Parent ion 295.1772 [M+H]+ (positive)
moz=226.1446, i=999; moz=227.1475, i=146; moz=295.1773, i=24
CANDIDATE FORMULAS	C14H22N4O3 (+2.5 ppm), C12H24F2N4S (+3.2 ppm), C14H22F4N2 (-6.8 ppm); 14 CHNOPSFCl formulas within 10 ppm
FORMULA	C14H22N4O3
SMILES	O=C(O)CCC1CCCCN1C(=O)CCCn1cncn1
NAME	3-{1-[4-(1H-1,2,4-triazol-1-yl)butanoyl]piperidin-2-yl}propanoic acid
INSTRUMENT	Bruker timsTOF Pro 2
COLLISION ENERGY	20 eV
CCS	162.5
